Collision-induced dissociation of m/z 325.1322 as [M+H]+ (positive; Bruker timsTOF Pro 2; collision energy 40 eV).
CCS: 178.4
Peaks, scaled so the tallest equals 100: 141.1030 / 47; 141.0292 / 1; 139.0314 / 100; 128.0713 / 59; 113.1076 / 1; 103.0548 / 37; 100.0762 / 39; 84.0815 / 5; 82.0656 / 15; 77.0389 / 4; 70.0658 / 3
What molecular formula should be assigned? C16H21ClN2O3. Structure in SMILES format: CC(c1ccc(Cl)cc1)N(C)C(=O)CN1CCCC1C(=O)O. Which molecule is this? (2R)-1-({[1-(4-chlorophenyl)ethyl](methyl)carbamoyl}methyl)pyrrolidine-2-carboxylic acid.
